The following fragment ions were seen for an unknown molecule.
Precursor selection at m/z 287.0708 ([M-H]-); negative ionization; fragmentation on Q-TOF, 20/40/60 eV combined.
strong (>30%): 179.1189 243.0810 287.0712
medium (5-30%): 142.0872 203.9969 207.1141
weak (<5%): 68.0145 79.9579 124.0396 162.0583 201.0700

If [M-H]- is correct, the neutral compound is 287.0708 + 1.0073 = 288.0781 Da.
51 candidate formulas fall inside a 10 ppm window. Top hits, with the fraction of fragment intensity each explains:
C11H16N2O5S +0.3 ppm, 98%
C13H13N4O2P +1.6 ppm, 60%
C8H17FN2O6S -3.7 ppm, 64%
Highest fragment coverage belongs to C11H16N2O5S, which deviates by +0.3 ppm and has RDBE 5.
Fragment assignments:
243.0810 C10H15N2O3S-, loss of carbon dioxide (CO2)
142.0872 C7H12NO2-, loss of C4H3NO3S
79.9579 O3S-, loss of C11H15N2O2
The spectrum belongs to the C11H16N2O5S compound O=C(O)CC1CCCCN1S(=O)(=O)Cc1ccon1.
